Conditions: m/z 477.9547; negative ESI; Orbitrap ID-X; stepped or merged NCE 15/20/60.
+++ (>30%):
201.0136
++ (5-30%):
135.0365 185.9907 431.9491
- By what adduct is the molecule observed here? [M+HCOO]-
- Exact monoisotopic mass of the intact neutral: 432.9566
- MolecularFormula: C14H13BrFN3O3S2
- Formula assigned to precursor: C15H14BrFN3O5S2-
- Inferred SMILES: c1(C(=O)NCCN2c3cc(F)ccc3N(C)S2(=O)=O)cc(Br)cs1
